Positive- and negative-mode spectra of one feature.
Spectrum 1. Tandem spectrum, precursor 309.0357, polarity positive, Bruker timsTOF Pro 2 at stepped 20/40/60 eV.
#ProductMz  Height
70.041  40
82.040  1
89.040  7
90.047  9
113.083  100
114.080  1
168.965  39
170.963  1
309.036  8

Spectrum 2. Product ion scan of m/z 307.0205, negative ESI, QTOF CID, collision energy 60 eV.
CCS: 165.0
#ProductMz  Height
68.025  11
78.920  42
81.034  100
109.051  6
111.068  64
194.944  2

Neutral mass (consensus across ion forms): 308.0284 from 309.0357 as [M+H]+, 308.0278 from 307.0205 as [M-H]-
Q: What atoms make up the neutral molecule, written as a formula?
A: C12H13BrN4O
Q: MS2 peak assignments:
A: from the [M-H]- precursor, 111.068 C4H7N4-, 109.051 C4H5N4-, 78.920 Br-, 68.025 C2H2N3-
Q: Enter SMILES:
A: CN(Cc1nnc[nH]1)C(=O)Cc1cccc(Br)c1
Q: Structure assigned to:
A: 2-(3-bromophenyl)-N-methyl-N-[(4H-1,2,4-triazol-3-yl)methyl]acetamide
